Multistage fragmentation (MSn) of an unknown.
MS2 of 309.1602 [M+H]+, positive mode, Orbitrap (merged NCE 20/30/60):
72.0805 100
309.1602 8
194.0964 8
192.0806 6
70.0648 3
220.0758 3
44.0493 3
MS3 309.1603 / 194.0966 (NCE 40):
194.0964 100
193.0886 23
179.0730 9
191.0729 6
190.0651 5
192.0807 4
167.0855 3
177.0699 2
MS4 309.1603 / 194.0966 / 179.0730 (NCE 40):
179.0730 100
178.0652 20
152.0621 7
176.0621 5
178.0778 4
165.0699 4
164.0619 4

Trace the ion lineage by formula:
C19H21N2O2+, minus C5H9NO2 gives C14H12N+, minus CH3 gives C13H9N+
- Suggest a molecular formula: C19H20N2O2
- Resolved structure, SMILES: CN(C)CCOC(=O)C1c2ccccc2C=Cc2ncccc21
